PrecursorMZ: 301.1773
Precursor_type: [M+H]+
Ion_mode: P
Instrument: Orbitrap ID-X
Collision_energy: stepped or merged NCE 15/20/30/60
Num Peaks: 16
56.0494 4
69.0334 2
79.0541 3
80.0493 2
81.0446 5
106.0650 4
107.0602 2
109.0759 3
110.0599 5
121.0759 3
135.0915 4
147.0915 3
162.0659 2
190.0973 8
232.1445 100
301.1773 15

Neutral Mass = 300.1699
Precursor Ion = C15H21N6O+
Fragments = 232.1445 C13H18N3O+, 190.0973 C10H12N3O+, 147.0915 C9H11N2+, 135.0915 C8H11N2+, 110.0599 C6H8NO+, 106.0650 C7H8N+, 81.0446 C4H5N2+, 56.0494 C3H6N+
Formula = C15H20N6O
Rdbe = 9
Groups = amide, pyrazole
Smiles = O=C(CCCn1cncn1)N1CCn2nc(C3CC3)cc2C1
